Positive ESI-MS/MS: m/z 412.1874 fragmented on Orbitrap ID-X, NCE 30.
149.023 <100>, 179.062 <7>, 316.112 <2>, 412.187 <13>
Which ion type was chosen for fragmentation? [M+H]+
What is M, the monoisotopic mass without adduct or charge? 411.1794
Which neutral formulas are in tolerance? C15H30F4NO5P (+0.9 ppm), C22H25N3O5 (+1.7 ppm), C22H34ClNS2 (-4.9 ppm); 54 CHNOPSFCl formulas within 5 ppm
Which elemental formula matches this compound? C22H25N3O5
SMILES: Cc1oc(C2CCN(C(=O)c3ccc4c(c3)OCO4)CC2)nc1C(=O)N1CCCC1
What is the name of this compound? 1-(2H-1,3-BENZODIOXOLE-5-CARBONYL)-4-[5-METHYL-4-(PYRROLIDINE-1-CARBONYL)-1,3-OXAZOL-2-YL]PIPERIDINE
